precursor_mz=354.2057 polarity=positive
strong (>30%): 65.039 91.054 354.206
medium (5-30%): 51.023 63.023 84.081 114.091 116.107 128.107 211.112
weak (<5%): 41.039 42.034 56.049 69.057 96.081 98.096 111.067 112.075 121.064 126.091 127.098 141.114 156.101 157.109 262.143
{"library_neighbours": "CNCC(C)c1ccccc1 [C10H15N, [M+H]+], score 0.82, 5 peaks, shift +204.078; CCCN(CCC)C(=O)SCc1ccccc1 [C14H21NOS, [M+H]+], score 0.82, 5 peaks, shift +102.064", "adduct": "[M+H]+", "candidate_formulas": "C17H36ClNS2 (+1.9 ppm), C22H27NO3 (-1.9 ppm), C16H32ClNO5 (+4.3 ppm), C17H30F3NOS (-4.5 ppm), C16H33Cl2N3O (-4.7 ppm); 18 CHNOPSFCl formulas within 5 ppm", "formula": "C22H27NO3", "rdbe": "10", "smiles": "Cc1ccccc1OCC(=O)N1CCCC(COCc2ccccc2)C1", "instrument": "Orbitrap ID-X, MSn scans merged into one pseudo-MS2", "collision_energy": "merged NCE 20/30/40/60"}
